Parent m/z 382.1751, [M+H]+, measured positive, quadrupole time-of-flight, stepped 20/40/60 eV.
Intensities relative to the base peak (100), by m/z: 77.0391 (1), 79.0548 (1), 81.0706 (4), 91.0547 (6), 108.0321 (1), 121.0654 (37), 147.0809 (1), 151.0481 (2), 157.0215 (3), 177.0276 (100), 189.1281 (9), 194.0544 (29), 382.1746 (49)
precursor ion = C19H23F3N3O2+
formula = C19H22F3N3O2
smiles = COc1cccc(C2(CNC(=O)c3cnn(CC(F)(F)F)c3)CCCC2)c1
